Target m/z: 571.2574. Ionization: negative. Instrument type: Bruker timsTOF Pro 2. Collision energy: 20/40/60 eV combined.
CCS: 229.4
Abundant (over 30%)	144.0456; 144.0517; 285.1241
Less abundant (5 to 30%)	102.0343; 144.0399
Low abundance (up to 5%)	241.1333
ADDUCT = [2M-H]-
NEUTRAL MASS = 286.1317
FORMULA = C16H18N2O3
FRAGMENTS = 285.1241 C16H17N2O3-; 241.1333 C15H17N2O-; 144.0456 C9H6NO-
GROUPS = carboxylic acid; tertiary amine; benzene ring; pyrrolidine
SMILES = CC1(C(=O)O)CCCN1Cc1cc(-c2ccccc2)on1
